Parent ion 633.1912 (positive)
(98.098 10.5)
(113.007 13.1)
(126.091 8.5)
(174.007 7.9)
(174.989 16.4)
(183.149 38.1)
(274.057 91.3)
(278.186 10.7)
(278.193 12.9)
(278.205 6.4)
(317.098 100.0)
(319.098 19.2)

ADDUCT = [2M+H]+
NEUTRAL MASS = 316.0915
FORMULA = C13H20N2O3S2
FRAGMENTS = 317.098 C13H21N2O3S2+; 274.057 C11H16NO3S2+; 174.989 C6H7O2S2+; 126.091 C7H12NO+; 98.098 C6H12N+
SMILES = CC1NCCCC1C(=O)NCc1ccc(S(C)(=O)=O)s1
INSTRUMENT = Bruker timsTOF Pro 2
COLLISION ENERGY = 60 eV
CCS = 235.4
